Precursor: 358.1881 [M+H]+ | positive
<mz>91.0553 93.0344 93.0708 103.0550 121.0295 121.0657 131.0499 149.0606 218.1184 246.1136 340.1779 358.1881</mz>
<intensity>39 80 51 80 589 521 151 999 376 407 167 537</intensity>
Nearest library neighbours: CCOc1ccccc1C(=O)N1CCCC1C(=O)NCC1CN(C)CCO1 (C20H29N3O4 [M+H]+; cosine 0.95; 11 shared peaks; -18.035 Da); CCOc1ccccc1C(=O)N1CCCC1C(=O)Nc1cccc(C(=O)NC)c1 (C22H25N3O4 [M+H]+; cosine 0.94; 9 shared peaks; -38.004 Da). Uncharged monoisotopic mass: 357.1801. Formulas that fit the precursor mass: C18H23N5O3 (+2.1 ppm), C18H31NO2S2 (+3.4 ppm), C15H29F2NO4S (+6.4 ppm); 43 CHNOPSFCl formulas within 10 ppm. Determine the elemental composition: C18H23N5O3. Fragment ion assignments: 149.0606 C9H9O2+, 121.0657 C8H9O+, 121.0295 C7H5O2+. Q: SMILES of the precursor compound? CCOc1ccccc1C(=O)N1CCCC1C(=O)NCc1nncn1C. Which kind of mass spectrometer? Bruker timsTOF Pro 2. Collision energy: 20/40/60 eV combined. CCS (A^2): 182.0.
